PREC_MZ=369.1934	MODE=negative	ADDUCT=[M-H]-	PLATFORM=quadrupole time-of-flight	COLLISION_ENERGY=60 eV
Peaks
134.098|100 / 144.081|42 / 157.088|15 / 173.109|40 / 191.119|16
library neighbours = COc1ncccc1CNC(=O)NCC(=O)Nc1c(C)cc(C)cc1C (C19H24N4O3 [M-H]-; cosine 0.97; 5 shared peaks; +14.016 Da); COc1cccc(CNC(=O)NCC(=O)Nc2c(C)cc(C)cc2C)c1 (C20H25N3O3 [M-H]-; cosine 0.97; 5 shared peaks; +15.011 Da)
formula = C20H26N4O3
fragments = 173.109 C11H13N2-; 144.081 C10H10N-; 134.098 C9H12N-
smiles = CCOc1ncccc1CNC(=O)NCC(=O)Nc1c(C)cc(C)cc1C
